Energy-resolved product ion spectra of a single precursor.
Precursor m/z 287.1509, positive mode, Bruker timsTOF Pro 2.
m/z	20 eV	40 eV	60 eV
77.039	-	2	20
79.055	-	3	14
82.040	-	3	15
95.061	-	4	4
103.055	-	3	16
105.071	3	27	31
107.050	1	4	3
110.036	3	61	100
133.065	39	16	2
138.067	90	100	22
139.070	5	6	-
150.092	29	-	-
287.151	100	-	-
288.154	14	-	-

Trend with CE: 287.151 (C15H19N4O2+) dominant early, 110.036 (C4H4N3O+) dominant late.
{"adduct": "[M+H]+", "formula": "C15H18N4O2", "smiles": "CCn1cc(NC(=O)NC2COc3ccccc3C2)cn1"}
